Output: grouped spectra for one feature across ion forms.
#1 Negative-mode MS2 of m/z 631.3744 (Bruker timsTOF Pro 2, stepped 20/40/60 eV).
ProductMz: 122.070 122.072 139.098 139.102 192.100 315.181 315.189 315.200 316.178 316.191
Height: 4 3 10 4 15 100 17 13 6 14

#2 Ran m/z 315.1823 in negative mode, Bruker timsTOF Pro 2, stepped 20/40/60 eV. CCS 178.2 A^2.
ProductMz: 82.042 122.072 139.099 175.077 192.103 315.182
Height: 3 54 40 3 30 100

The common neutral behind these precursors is 316.1908 from 631.3744 as [2M-H]-, 316.1896 from 315.1823 as [M-H]-.
1. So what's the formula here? C17H24N4O2
2. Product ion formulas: from the [M-H]- precursor, 192.103 C11H14NO2-; 139.099 C6H11N4-; 122.072 C6H8N3-
3. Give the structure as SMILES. CCC(NC(=O)CC(C)c1cccc(OC)c1)c1nc(C)n[nH]1
